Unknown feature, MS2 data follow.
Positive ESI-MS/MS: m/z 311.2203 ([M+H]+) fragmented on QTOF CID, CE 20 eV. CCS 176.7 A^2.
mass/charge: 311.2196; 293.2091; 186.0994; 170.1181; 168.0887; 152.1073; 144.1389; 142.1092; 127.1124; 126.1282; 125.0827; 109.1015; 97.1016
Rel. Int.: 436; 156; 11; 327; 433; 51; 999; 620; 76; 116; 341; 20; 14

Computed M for [M+H]+: 311.2203 - 1.0073 = 310.2130
For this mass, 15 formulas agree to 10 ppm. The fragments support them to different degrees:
C11H27FN6O3 +0.5 ppm, 38%
C12H31N4O3P -1.1 ppm, 38%
C14H26N6O2 +4.2 ppm, 100%
C11H30N6O2S -6.7 ppm, 38%
C13H30N2O6 +8.5 ppm, 36%
Result: C14H26N6O2 explains the most MS/MS signal at +4.2 ppm, RDBE 5.
Annotated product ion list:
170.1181 C9H16NO2+, loss of C5H11N5
168.0887 C6H10N5O+, loss of C8H17NO
144.1389 C8H18NO+, loss of C6H9N5O
142.1092 C5H12N5+, loss of C9H15NO2
125.0827 C5H9N4+, loss of C9H18N2O2
Assign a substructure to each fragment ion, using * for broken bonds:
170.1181 *C(=O)N1CCCC1(CO)CCC
168.0887 *C(=O)NCc1nnc(N(C)C)[nH]1
144.1389 *N1CCCC1(CO)CCC
142.1092 *NCc1nnc(N(C)C)[nH]1
With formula C14H26N6O2, the structure that explains the spectrum is CCCC1(CO)CCCN1C(=O)NCc1nnc(N(C)C)[nH]1.
